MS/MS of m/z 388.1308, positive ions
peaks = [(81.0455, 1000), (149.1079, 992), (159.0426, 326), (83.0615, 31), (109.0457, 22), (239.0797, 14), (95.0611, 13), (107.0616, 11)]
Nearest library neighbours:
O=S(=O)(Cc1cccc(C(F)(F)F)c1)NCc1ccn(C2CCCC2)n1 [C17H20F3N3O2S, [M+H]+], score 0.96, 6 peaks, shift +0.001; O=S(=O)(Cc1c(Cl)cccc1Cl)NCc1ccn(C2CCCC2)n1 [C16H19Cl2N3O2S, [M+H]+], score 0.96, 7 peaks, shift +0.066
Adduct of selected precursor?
[M+H]+
Which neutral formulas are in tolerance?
C17H20F3N3O2S (+1.8 ppm), C22H17N3O4 (+4.2 ppm), C12H23F2N5O3S2 (+6.4 ppm), C9H19ClF5N7O2 (+6.8 ppm), C22H20ClF2NO (+8.7 ppm); 129 CHNOPSFCl formulas within 10 ppm
Write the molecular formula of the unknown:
C17H20F3N3O2S
MS2 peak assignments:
159.0426 C8H6F3+, 83.0615 C4H7N2+
Which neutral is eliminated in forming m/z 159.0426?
C9H15N3O2S
Structural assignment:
c1(CNS(=O)(=O)Cc2ccccc2C(F)(F)F)ccn(C2CCCC2)n1
Name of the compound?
N-[(1-cyclopentyl-1H-pyrazol-3-yl)methyl]-1-[2-(trifluoromethyl)phenyl]methanesulfonamide
Which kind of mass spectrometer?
Bruker timsTOF Pro 2
Which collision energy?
40 eV
CCS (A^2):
183.5
